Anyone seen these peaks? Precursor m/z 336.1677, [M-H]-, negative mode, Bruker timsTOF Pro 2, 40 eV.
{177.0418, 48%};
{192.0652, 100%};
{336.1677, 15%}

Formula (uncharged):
C15H23N5O4
Annotated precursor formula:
C15H22N5O4-
Identify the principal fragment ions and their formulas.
177.0418 C7H5N4O2-
Proposed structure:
COCC1CC(OC)CN1Cc1nc2c(=O)n(C)c(=O)n(C)c2[nH]1
